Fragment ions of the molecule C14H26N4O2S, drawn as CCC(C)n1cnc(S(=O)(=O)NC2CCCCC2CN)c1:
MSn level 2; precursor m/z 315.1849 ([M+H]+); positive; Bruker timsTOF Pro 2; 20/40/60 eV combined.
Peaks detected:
**large, above 30% of base peak** 204.081 315.185
**medium, 5-30%** 95.086 112.113 130.992 148.018 187.054 205.077 298.159
**small, below 5%** 125.108
Collision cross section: 178.4
